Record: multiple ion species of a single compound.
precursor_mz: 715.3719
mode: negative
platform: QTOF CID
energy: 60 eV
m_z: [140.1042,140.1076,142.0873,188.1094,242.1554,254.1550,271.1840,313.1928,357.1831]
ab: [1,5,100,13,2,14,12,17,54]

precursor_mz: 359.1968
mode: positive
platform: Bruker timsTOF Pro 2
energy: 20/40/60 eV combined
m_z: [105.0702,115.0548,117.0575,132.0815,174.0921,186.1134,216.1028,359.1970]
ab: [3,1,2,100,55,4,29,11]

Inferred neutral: 358.1896 from 715.3719 as [2M-H]-, 358.1895 from 359.1968 as [M+H]+
FORMULA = C20H26N2O4
FRAGMENTS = from the [M+H]+ precursor, 216.1028 C13H14NO2+; 186.1134 C9H16NO3+; 174.0921 C11H12NO+; 132.0815 C9H10N+
SMILES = CC(=O)N1CCc2ccccc2C1CC(=O)N1CC(C(=O)O)CC1(C)C
